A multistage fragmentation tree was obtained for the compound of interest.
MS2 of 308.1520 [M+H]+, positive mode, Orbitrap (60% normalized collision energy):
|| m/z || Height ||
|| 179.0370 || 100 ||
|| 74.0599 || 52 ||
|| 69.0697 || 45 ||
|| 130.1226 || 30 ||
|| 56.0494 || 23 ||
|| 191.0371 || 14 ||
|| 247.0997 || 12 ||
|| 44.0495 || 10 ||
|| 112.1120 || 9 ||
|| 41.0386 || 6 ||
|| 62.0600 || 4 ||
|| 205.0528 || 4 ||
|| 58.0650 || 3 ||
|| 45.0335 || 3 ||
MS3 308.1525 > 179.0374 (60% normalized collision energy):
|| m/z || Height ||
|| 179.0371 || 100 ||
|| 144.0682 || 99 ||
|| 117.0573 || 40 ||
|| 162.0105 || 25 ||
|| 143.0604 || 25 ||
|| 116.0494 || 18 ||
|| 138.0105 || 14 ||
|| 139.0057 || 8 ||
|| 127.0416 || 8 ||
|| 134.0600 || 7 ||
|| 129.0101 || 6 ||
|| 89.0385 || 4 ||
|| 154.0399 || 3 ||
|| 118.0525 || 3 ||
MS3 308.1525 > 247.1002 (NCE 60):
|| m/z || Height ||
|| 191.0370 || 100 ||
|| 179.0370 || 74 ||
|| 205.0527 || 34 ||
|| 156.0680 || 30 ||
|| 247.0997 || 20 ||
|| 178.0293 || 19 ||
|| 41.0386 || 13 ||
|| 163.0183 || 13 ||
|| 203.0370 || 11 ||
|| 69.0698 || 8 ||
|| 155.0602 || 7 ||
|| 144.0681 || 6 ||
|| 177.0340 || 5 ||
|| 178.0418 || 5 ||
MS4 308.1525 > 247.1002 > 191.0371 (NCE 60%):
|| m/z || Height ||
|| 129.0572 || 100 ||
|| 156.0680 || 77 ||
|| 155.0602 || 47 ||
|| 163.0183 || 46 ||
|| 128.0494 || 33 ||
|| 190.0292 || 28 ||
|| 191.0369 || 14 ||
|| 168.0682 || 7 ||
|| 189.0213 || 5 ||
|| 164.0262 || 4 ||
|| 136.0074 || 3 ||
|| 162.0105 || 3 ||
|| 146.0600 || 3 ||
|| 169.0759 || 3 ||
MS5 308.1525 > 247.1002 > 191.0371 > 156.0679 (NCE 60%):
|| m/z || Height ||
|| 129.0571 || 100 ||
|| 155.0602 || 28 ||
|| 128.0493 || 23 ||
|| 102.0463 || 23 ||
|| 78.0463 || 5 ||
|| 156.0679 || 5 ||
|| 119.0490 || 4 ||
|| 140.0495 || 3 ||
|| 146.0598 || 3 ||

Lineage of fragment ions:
C16H23ClN3O+ -(C7H15NO)-> C9H8ClN2+
C16H23ClN3O+ -(C2H7NO)-> C14H16ClN2+ -(C4H8)-> C10H8ClN2+ -(Cl)-> C10H8N2+
1. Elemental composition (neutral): C16H22ClN3O
2. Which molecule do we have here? Cletoquine
3. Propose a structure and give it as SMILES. CC(CCCNCCO)Nc1ccnc2cc(Cl)ccc12
